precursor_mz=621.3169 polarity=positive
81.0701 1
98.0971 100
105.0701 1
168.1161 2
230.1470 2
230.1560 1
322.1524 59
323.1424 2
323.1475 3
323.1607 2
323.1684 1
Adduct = [2M+Na]+
Formula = C17H21N3O2
Groups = amide; benzene ring
Smiles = Cc1cccc(CC(=O)N2CCCCCC2c2ncon2)c1
Instrument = Bruker timsTOF Pro 2
Collision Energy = 60 eV
Ccs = 238.6
